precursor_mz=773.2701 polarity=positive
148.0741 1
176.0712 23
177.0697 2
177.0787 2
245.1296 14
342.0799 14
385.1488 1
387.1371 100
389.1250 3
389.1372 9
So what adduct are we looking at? [2M+H]+. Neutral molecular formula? C20H22N2O4S. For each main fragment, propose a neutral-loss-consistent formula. 387.1371 C20H23N2O4S+; 245.1296 C14H17N2O2+; 176.0712 C10H10NO2+. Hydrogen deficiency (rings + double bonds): 11. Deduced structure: CN(C)C(=O)c1cccc(C(=O)NC2CC(S(=O)(=O)c3ccccc3)C2)c1. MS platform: Bruker timsTOF Pro 2. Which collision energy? stepped 20/40/60 eV. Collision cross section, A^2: 271.9.
